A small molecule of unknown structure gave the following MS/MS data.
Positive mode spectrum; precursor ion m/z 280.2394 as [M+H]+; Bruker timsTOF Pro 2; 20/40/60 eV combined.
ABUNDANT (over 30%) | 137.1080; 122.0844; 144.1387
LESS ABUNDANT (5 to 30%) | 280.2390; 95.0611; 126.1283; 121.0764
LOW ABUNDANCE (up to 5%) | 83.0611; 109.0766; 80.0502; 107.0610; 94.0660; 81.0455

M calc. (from [M+H]+): 280.2394 - 1.0073 = 279.2321 Da
With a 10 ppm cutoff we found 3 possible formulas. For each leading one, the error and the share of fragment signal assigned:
C13H30FN3O2 -0.3 ppm, 20%
C16H29N3O +3.8 ppm, 99%
C9H26FN9 +9.3 ppm, 24%
Highest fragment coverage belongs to C16H29N3O, which deviates by +3.8 ppm and has RDBE 4.
Explaining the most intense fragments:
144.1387 C8H18NO+, loss of C8H12N2
137.1080 C8H13N2+, loss of C8H17NO
126.1283 C8H16N+, loss of C8H14N2O
122.0844 C7H10N2+, loss of C9H20NO
121.0764 C7H9N2+, loss of C9H21NO
The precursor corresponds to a C16H29N3O species with structure CC1(C)CC(O)CCN(Cc2c[nH]nc2C(C)(C)C)C1.
